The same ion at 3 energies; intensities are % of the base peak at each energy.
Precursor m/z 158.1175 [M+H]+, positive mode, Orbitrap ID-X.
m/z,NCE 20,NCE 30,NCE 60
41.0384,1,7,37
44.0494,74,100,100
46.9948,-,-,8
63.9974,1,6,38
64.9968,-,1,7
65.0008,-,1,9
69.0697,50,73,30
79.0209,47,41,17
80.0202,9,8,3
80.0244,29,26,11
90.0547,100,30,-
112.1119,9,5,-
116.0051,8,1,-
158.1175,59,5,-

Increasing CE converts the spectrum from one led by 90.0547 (C3H8NO2+) to one led by 44.0494 (C2H6N+).
Q: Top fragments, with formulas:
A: 90.0547 C3H8NO2+; 69.0697 C5H9+; 44.0494 C2H6N+; 41.0384 C3H5+
Q: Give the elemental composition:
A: C8H15NO2
Q: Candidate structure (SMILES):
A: CC(NC1CCCC1)C(=O)O
